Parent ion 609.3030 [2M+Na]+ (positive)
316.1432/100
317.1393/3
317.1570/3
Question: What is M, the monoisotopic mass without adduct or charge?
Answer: 293.1562
Question: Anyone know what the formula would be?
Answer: C15H23N3OS
Question: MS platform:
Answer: Bruker timsTOF Pro 2
Question: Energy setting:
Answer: 20 eV
Question: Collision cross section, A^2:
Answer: 252.5
